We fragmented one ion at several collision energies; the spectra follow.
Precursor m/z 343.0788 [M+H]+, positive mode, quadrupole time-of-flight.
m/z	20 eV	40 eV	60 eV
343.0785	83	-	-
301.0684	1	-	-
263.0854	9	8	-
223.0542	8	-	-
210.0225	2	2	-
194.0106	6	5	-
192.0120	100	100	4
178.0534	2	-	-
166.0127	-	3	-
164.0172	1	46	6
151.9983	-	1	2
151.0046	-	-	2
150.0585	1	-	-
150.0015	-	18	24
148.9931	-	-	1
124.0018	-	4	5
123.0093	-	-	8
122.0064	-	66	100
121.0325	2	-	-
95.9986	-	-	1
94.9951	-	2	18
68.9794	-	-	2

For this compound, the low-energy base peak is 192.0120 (C9H6NO2S+) and the high-energy base peak is 122.0064 (C6H4NS+).
Annotate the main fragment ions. 192.0120 C9H6NO2S+; 164.0172 C8H6NOS+; 150.0015 C7H4NOS+; 122.0064 C6H4NS+
Give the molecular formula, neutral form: C14H18N2O4S2
Which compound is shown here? N-(1-methanesulfonylpropan-2-yl)-N,5-dimethyl-2-(thiophen-2-yl)-1,3-oxazole-4-carboxamide
Candidate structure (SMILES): Cc1oc(-c2cccs2)nc1C(=O)N(C)C(C)CS(C)(=O)=O
